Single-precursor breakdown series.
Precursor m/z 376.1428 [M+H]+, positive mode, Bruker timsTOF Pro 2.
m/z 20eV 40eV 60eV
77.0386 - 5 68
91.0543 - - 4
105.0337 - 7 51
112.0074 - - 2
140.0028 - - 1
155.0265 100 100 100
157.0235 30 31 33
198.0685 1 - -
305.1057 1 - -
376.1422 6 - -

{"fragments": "155.0265 C8H8ClO+; 105.0337 C7H5O+; 77.0386 C6H5+", "formula": "C19H22ClN3O3", "smiles": "COc1ccc(CN(C)CC(=O)Nc2ccc(NC(C)=O)cc2)cc1Cl", "name": "2-{[(3-chloro-4-methoxyphenyl)methyl](methyl)amino}-N-(4-acetamidophenyl)acetamide"}
